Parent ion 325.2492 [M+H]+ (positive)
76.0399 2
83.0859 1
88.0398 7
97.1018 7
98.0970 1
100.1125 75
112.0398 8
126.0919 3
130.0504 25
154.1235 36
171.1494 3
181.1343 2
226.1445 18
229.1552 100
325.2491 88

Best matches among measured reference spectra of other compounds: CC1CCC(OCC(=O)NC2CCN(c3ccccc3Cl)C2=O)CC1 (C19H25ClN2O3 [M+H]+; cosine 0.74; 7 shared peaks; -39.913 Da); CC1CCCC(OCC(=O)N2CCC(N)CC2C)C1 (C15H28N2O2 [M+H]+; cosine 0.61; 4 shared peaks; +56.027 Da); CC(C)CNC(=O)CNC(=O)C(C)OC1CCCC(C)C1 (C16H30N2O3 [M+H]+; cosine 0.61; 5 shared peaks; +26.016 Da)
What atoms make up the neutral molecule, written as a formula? C18H32N2O3
Translate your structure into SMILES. C(CNC(=O)COC1CCCC(C)C1)C(=O)N1CCCCCC1
Which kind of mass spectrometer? Bruker timsTOF Pro 2
Collision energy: 20/40/60 eV combined
CCS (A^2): 190.6
